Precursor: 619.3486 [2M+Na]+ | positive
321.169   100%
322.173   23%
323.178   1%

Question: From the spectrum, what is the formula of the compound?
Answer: C17H22N4O
Question: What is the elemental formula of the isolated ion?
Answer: C34H44N8NaO2+
Question: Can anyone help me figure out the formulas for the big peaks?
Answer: 321.169 C17H22N4NaO+
Question: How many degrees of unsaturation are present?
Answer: 9
Question: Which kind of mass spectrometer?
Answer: Bruker timsTOF Pro 2
Question: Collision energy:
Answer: 40 eV
Question: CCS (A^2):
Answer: 242.6
